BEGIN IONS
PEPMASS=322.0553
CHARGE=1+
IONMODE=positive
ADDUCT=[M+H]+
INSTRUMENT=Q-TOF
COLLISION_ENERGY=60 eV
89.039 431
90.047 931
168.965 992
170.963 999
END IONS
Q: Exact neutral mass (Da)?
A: 321.0477
Q: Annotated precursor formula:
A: C14H17BrN3O+
Q: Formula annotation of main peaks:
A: 168.965 C7H6Br+, 90.047 C7H6+, 89.039 C7H5+
Q: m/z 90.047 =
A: C7H6+
Q: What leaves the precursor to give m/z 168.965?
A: C7H11N3O
Q: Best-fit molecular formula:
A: C14H16BrN3O
Q: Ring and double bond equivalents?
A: 8
Q: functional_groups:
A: amide; benzene ring; imidazole; aryl bromide
Q: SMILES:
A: CC(=O)N(CCn1ccnc1)Cc1ccccc1Br
